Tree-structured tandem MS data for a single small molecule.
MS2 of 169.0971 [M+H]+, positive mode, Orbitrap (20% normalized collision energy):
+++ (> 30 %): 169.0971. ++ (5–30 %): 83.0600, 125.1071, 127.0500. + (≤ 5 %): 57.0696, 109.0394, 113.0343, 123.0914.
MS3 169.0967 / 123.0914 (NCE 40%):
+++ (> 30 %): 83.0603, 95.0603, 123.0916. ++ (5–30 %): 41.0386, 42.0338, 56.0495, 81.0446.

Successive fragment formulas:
C8H13N2O2+, minus CH2O2 gives C7H11N2+
Which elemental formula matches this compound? C8H12N2O2. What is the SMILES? CC(C)c1c(C(=O)O)cnn1C.
